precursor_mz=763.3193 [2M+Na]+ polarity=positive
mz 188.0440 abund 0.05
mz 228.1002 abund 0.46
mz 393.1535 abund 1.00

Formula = C19H22N4O4
Fragments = 393.1535 C19H22N4NaO4+, 228.1002 C12H15NNaO2+, 188.0440 C7H7N3NaO2+
Smiles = COCc1cc(NC(=O)N2CCC(c3ccccc3C(=O)O)CC2)ncn1
Name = 2-(1-{[6-(methoxymethyl)pyrimidin-4-yl]carbamoyl}piperidin-4-yl)benzoic acid
Instrument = Bruker timsTOF Pro 2
Collision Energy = 20/40/60 eV combined
Ccs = 274.7
